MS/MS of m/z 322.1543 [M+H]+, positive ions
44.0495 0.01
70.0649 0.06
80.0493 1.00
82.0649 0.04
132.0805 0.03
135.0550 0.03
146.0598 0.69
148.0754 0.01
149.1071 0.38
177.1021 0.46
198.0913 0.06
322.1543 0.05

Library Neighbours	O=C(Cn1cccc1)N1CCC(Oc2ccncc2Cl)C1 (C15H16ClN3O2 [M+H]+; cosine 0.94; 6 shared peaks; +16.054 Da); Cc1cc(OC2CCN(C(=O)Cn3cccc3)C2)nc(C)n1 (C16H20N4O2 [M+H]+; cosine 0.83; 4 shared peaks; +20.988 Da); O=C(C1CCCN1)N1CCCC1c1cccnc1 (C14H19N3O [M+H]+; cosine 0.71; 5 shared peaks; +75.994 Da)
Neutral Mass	321.1477
Formula	C19H19N3O2
Fragments	198.0913 C13H12NO+, 177.1021 C10H13N2O+, 149.1071 C9H13N2+, 146.0598 C9H8NO+, 80.0493 C5H6N+
Smiles	O=C(Cn1cccc1)N1CCC(Oc2ccc3ccccc3n2)C1
Instrument	Orbitrap ID-X
Collision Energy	NCE 30
